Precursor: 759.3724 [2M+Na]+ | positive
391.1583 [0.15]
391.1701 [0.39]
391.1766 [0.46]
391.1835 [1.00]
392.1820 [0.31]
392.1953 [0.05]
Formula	C22H25FN2O2
Instrument	Bruker timsTOF Pro 2
Collision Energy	20 eV
Ccs	271.1
